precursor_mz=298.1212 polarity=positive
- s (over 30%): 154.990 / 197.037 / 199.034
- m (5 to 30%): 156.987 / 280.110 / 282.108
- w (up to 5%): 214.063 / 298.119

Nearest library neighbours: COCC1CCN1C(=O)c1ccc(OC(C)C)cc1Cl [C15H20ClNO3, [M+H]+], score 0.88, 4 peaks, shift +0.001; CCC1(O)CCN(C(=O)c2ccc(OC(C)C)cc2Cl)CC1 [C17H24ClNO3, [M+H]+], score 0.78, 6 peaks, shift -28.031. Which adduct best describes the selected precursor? [M+H]+. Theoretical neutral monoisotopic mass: 297.1132. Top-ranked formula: C15H20ClNO3. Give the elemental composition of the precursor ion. C15H21ClNO3+. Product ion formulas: 280.110 C15H19ClNO2+, 197.037 C10H10ClO2+, 154.990 C7H4ClO2+. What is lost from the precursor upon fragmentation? H2O (water) to 280.110. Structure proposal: CC(C)Oc1ccc(C(=O)NC2CC(C)(O)C2)c(Cl)c1. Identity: 2-chloro-4-(propan-2-yloxy)-N-[(1r,3s)-3-hydroxy-3-methylcyclobutyl]benzamide. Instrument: Bruker timsTOF Pro 2. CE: 20 eV. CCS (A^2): 172.4.
